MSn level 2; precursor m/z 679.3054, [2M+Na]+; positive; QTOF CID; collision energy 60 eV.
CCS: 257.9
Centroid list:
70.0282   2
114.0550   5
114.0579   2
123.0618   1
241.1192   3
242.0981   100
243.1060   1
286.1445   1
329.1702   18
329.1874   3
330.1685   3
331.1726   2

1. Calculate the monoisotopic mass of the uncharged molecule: 328.1587
2. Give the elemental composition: C19H21FN2O2
3. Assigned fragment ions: 242.0981 C15H13FNO+; 114.0550 C5H8NO2+
4. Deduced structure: Cc1ccc(F)cc1CNc1ccc(C(=O)N2CCOCC2)cc1
